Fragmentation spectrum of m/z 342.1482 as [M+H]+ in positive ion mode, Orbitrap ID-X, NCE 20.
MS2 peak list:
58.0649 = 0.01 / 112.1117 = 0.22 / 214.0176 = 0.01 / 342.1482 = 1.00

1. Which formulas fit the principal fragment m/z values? 112.1117 C7H14N+
2. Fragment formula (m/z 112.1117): C7H14N+
3. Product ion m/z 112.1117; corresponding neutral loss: C8H10N2O4S
4. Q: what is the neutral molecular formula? C15H23N3O4S
5. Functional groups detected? amide, methoxy, tertiary amine, sulfonamide, benzene ring, pyrrolidine
6. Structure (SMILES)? CCN1CCCC1CNC(=O)c1cc(S(N)(=O)=O)ccc1OC
7. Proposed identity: Levosulpiride
